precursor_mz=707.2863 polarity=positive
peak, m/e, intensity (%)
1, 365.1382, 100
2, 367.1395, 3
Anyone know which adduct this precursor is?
[2M+Na]+
MolecularFormula:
C21H18N4O
MS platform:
Bruker timsTOF Pro 2
Collision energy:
20 eV
CCS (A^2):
259.3
